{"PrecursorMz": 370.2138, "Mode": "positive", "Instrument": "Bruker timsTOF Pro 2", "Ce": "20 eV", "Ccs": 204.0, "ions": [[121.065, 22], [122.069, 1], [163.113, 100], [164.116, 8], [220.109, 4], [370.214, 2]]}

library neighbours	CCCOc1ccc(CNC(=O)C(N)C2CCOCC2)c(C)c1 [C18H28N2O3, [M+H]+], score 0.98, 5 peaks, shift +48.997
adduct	[M+H]+
formula	C21H27N3O3
fragments	220.109 C11H14N3O2+, 163.113 C11H15O+, 121.065 C8H9O+
rdbe	10
name	N-[(2-methyl-4-propoxyphenyl)methyl]-4-(morpholin-4-yl)pyridine-2-carboxamide
smiles	CCCOc1ccc(CNC(=O)c2cc(N3CCOCC3)ccn2)c(C)c1
